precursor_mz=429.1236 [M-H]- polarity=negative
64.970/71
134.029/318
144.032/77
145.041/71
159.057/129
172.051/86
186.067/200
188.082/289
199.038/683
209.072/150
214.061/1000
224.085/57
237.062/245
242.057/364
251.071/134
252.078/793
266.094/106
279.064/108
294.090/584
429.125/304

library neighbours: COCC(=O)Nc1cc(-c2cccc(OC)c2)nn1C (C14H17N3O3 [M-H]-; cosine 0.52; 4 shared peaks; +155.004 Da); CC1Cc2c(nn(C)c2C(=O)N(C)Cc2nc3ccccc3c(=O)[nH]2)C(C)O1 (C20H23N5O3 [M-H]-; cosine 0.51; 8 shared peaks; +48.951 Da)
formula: C20H22N4O5S
smiles: Cc1oc(C(=O)N(C)Cc2nc3ccccc3c(=O)[nH]2)cc1S(=O)(=O)N1CCCC1
instrument: Bruker timsTOF Pro 2
collision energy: 40 eV
ccs: 194.4
